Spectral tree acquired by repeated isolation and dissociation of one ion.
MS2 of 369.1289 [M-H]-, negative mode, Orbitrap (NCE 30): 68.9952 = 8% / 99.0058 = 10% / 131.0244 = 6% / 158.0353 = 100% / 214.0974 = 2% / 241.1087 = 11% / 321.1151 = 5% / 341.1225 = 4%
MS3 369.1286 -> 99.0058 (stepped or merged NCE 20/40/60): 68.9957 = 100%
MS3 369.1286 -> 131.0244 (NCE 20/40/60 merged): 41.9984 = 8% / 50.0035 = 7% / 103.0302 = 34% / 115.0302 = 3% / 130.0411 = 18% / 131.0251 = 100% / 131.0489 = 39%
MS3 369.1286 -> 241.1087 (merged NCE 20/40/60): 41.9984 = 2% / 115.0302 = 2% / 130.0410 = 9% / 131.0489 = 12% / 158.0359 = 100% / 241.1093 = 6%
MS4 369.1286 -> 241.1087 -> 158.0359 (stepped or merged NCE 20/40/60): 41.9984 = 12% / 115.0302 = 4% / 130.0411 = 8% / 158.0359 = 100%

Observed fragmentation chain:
C15H16F3N6O2- -(C13H14N6O)-> C2H2F3O-
C15H16F3N6O2- -(C8H13F3N4O)-> C7H3N2O-
Formula: C15H17F3N6O2
Smiles: c1nnnn1-c1ccc(NC(=O)N2CCCC(OCC(F)(F)F)C2)cc1
